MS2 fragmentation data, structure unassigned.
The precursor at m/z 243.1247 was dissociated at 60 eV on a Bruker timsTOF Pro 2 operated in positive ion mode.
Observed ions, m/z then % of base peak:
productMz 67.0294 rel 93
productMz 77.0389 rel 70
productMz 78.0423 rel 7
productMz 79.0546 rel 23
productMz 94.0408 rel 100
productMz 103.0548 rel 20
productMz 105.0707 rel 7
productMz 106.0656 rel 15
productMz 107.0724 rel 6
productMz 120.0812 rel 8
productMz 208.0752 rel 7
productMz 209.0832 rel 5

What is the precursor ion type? [M+H]+. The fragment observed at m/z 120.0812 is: C8H10N+. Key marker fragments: 77.0389 = phenyl. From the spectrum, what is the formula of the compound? C13H14N4O. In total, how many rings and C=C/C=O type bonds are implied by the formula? 9. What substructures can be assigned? amide; aniline nitrogen; benzene ring. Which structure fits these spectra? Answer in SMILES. Cc1ccc(NC(=O)c2nccnc2N)cc1C.
